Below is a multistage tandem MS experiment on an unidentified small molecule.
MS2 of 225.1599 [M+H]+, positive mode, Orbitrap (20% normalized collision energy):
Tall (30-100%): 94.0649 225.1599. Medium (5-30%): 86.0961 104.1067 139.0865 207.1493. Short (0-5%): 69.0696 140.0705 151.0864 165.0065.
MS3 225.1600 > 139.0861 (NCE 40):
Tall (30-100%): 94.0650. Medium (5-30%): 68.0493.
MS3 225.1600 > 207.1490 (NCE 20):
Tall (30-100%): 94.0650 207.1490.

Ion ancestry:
C12H21N2O2+ -(C5H10O)-> C7H11N2O+
C12H21N2O2+ -(H2O)-> C12H19N2O+
FORMULA	C12H20N2O2
SMILES	CC(C)C(CO)NC(=O)C(C)n1cccc1
